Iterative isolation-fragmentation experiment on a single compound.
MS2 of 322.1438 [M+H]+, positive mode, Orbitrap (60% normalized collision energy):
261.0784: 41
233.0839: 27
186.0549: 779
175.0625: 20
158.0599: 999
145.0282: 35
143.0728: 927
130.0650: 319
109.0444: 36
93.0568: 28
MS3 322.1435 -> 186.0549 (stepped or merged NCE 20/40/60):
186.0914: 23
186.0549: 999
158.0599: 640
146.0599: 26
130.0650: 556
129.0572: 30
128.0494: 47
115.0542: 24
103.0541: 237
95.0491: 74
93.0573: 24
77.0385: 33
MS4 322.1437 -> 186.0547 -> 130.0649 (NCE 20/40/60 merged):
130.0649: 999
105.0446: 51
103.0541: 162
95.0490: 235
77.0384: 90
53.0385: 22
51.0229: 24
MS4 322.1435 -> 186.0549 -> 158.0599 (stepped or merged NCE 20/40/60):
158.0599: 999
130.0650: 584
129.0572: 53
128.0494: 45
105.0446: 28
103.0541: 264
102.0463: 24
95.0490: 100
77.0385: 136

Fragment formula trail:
C20H20NO3+ -(C9H12O)-> C11H8NO2+ -(C2O2)-> C9H8N+
C20H20NO3+ -(C9H12O)-> C11H8NO2+ -(CO)-> C10H8NO+
Candidate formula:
C20H19NO3
Molecular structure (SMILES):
c1(C)ccccc1OCc1nc2ccccc2cc1C(=O)OCC
